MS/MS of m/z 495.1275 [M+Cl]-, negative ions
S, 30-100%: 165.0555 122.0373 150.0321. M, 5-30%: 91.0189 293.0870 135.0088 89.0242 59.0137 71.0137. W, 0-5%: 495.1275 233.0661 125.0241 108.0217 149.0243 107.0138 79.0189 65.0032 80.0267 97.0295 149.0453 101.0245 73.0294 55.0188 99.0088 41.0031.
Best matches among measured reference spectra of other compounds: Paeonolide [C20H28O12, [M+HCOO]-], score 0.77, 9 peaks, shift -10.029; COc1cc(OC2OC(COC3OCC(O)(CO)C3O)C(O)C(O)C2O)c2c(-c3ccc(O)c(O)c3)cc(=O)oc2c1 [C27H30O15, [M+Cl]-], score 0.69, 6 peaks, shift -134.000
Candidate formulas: C20H28O12 (0.0 ppm), C12H29ClF4N8S2 (-0.1 ppm), C10H25F5N10OS2 (+1.4 ppm), C22H34ClO4PS (-5.0 ppm); 147 CHNOPSFCl formulas within 5 ppm
Provide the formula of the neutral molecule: C20H28O12
Diagnostic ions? 59.0137 = acetate or sugar cross-ring ion
So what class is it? Organooxygen compounds
Natural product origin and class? Polyketides; Phloroglucinols; Acyl phloroglucinols
Give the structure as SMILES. COc1ccc(C(C)=O)c(OC2OC(COC3OCC(O)(CO)C3O)C(O)C(O)C2O)c1
So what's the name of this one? Apiopaeonoside
What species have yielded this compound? Paeonia suffruticosa
Instrument: Orbitrap ID-X, MSn scans merged into one pseudo-MS2
Which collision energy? merged NCE 20/30/40/60
